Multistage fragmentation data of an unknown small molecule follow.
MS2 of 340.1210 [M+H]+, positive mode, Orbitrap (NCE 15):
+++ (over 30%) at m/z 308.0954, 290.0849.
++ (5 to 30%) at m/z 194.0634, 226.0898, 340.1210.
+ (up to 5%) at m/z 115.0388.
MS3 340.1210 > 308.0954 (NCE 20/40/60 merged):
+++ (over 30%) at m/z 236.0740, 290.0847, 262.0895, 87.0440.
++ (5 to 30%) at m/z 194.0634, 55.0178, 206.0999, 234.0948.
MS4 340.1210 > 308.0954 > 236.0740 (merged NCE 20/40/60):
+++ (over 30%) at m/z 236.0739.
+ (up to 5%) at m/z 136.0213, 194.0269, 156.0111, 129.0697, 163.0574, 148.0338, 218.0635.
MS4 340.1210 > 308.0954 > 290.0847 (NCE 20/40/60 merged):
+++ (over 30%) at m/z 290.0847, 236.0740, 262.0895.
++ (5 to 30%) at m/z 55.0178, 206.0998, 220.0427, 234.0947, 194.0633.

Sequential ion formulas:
C16H22NO5S+ -(CH4O)-> C15H18NO4S+ -(C3H4O2)-> C12H14NO2S+
C16H22NO5S+ -(CH4O)-> C15H18NO4S+ -(H2O)-> C15H16NO3S+
FORMULA: C16H21NO5S
SMILES: COC(=O)c1c(NC(=O)CCCC(=O)O)sc2c1CCCCC2
